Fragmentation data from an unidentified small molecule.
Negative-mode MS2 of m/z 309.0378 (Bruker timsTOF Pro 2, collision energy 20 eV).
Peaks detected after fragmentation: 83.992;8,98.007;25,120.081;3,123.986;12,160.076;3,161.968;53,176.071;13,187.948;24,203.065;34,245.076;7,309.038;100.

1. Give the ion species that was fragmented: [M-H]-
2. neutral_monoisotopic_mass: 310.0446
3. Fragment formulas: 187.948 C5H2NO3S2-; 161.968 C4H4NO2S2-; 83.992 C3H2NS-
4. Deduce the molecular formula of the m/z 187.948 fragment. C5H2NO3S2-
5. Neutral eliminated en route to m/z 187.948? C8H11N
6. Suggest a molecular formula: C13H14N2O3S2
7. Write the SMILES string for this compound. Cc1cc(C)cc(NC(=O)CS(=O)(=O)c2nccs2)c1
8. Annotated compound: N-(3,5-dimethylphenyl)-2-(1,3-thiazole-2-sulfonyl)acetamide
